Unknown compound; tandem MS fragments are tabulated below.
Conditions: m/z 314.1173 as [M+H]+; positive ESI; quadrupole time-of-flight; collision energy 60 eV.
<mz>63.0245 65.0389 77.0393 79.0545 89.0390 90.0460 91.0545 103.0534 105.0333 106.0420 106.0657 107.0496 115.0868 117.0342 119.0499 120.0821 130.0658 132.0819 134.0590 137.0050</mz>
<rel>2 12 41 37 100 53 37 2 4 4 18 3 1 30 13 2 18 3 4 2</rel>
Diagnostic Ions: 105.0333 = benzoyl, 77.0393 = phenyl
Formula: C13H19N3O4S
Smiles: CCN(CC(=O)NC)S(=O)(=O)c1ccc(C)c(C(N)=O)c1
